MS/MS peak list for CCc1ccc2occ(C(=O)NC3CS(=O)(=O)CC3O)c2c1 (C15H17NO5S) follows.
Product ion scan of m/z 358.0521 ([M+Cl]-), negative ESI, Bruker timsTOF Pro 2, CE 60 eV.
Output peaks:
over 30%: 145.066 [C10H9O-],130.043,187.076 [C12H11O2-]
5 to 30%: 159.081,78.984 [CH3O2S-],63.964 [O2S-],214.086
up to 5%: 197.048
